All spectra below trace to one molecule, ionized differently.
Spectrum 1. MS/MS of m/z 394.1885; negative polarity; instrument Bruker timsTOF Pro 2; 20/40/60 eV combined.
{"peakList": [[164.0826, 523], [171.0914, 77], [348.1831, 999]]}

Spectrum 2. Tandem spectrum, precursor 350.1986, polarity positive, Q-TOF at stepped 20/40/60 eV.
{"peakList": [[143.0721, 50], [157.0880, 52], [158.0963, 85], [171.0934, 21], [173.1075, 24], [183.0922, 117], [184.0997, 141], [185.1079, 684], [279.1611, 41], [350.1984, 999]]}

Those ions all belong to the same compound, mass 349.1903 from 394.1885 as [M+HCOO]-; 349.1913 from 350.1986 as [M+H]+.
formula	C20H23N5O
fragments	from the [M+H]+ precursor, 185.1079 C12H13N2+; 184.0997 C12H12N2+; 183.0922 C12H11N2+; 158.0963 C11H12N+; 157.0880 C11H11N+
smiles	C1(c2cnn(C)c2)CN(c2c(C)c(C)nc3ccccc23)CC1C(N)=O
